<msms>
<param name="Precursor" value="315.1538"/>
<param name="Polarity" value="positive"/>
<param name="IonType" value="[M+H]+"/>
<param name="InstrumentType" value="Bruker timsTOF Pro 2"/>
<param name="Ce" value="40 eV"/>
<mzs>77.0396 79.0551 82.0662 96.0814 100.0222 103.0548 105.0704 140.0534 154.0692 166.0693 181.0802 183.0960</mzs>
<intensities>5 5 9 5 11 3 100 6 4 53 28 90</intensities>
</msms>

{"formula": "C18H22N2OS", "groups": "amide; benzene ring; piperidine; thiazole", "smiles": "Cc1cnc(C2CCN(C(=O)Cc3ccccc3C)CC2)s1"}
